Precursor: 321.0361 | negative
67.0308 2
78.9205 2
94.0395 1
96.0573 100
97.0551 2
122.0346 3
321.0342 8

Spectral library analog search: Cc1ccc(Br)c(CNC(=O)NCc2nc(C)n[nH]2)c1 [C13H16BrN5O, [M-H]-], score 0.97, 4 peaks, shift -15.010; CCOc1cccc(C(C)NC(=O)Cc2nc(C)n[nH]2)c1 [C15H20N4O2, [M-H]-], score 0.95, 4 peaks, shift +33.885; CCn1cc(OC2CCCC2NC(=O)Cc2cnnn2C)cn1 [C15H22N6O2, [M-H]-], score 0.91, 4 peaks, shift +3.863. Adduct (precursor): [M-H]-. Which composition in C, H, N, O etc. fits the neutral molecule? C13H15BrN4O. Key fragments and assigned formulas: 122.0346 C5H4N3O-; 96.0573 C4H6N3-. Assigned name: 1-[(2-bromo-3-methylphenyl)methyl]-3-[(1H-pyrazol-3-yl)methyl]urea. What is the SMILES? Cc1cccc(CNC(=O)NCc2cc[nH]n2)c1Br. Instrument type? Bruker timsTOF Pro 2. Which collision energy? 20 eV. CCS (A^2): 166.2.
